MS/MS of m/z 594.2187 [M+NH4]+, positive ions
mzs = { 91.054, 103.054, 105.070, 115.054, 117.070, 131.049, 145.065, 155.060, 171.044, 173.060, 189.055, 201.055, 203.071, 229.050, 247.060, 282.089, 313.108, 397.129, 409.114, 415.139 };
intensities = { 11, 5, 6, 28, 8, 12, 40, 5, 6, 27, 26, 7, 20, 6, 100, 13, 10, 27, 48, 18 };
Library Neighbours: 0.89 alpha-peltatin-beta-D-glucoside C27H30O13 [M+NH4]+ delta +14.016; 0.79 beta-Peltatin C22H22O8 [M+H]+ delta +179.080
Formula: C28H32O13
Diagnostic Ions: 91.054 = benzyl/tropylium
Class: Lignans, neolignans and related compounds / Lignan glycosides
Np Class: Shikimates and Phenylpropanoids / Lignans / Arylnaphthalene and aryltetralin lignans
Smiles: COc1cc(C2c3cc4c(c(OC5OC(CO)C(O)C(O)C5O)c3CC3COC(=O)C32)OCO4)cc(OC)c1OC
Name: (-)-beta-Peltatin-5-o-beta-D-glucopyranoside
Main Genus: Podophyllum
Instrument: Orbitrap ID-X, MSn scans merged into one pseudo-MS2
Collision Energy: merged NCE 15/20/40/60
